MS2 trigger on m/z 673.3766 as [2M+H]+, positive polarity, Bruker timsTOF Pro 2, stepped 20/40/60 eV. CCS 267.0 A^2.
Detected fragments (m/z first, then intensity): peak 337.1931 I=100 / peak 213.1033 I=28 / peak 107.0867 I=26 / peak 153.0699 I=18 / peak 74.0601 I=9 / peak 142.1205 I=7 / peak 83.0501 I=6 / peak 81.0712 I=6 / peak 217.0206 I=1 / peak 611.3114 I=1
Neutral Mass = 336.1849
Formula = C18H25FN2O3
Smiles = COc1cc(C(C)NC(=O)NC2CCOC(C3CC3)C2)ccc1F
